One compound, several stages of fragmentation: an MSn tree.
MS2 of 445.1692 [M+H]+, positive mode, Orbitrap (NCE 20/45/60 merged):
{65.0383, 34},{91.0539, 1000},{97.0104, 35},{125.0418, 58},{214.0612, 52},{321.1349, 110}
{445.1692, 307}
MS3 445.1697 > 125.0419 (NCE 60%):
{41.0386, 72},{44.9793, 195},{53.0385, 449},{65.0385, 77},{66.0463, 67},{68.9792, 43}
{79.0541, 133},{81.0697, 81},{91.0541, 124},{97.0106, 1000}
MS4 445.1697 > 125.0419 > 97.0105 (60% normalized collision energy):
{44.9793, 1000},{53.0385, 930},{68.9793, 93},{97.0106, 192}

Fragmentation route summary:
C25H25N4O2S+ -(C18H16N4O2)-> C7H9S+ -(C2H4)-> C5H5S+
Formula: C25H24N4O2S
Smiles: CCC(NC(=O)c1ccc2c(c1)nc1n2CCN(Cc2ccccc2)C1=O)c1cccs1
